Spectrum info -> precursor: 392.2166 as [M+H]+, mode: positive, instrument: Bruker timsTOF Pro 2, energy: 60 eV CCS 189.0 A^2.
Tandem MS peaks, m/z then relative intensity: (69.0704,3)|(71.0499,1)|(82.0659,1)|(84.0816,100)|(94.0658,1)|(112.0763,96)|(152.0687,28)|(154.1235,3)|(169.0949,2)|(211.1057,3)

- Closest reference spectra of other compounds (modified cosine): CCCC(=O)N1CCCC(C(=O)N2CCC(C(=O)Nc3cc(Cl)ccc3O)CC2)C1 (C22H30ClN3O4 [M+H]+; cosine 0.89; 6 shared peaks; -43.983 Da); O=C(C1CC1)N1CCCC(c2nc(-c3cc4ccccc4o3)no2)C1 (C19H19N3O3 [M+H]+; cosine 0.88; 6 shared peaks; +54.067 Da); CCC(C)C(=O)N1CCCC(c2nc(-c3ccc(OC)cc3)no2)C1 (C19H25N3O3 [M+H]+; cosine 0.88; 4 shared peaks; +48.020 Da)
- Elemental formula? C18H28F3N3O3
- What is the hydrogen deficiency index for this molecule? 5
- Compound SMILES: C(CC)C(=O)N1CCCC(C(=O)N2CC(NC(C)=O)CCC2C(F)(F)F)C1
